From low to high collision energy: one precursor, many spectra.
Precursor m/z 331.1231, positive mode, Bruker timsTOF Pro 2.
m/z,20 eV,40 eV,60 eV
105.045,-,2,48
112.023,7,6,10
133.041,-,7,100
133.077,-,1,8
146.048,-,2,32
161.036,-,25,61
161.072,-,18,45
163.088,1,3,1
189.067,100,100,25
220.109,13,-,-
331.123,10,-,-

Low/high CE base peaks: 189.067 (C10H9N2O2+) / 133.041 (C7H5N2O+).
- Note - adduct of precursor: [M+H]+
- Which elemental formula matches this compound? C16H18N4O2S
- Structure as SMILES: [nH]1c(=O)n(CC)c2ccc(C(=O)N(C)CCc3nccs3)cc12
